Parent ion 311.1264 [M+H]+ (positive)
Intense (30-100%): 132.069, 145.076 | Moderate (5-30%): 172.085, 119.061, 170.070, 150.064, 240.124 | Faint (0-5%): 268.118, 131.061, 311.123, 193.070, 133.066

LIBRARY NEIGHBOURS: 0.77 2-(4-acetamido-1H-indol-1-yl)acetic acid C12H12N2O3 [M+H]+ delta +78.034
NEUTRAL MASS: 310.1178
FORMULA: C15H14N6O2
FRAGMENTS: 145.076 C9H9N2+; 132.069 C8H8N2+; 119.061 C7H7N2+
SMILES: Cn1c(=O)[nH]c(=O)c2[nH]c(CCc3nc4ccccc4[nH]3)nc21
INSTRUMENT: Bruker timsTOF Pro 2
COLLISION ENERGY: 40 eV
CCS: 199.4
